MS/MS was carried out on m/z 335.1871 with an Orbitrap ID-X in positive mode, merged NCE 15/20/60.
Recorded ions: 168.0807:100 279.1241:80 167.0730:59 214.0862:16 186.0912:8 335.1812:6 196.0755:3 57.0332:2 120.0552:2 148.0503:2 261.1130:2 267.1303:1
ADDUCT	[M+H]+
FORMULA	C20H22N4O
SMILES	c1ccc2cc(C3CC3)c(C(=O)Nc3ccnn3C(C)(C)C)nc2c1
